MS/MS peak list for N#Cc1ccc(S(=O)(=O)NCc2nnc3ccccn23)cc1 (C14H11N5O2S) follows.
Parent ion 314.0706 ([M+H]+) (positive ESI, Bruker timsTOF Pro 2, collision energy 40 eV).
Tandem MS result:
78.034, 0.291; 79.042, 0.061; 93.046, 0.168; 94.053, 0.415; 102.035, 0.259; 119.049, 0.266; 120.057, 0.732; 130.041, 0.047; 132.057, 0.863; 147.067, 1.000; 165.997, 0.116; 314.072, 0.072
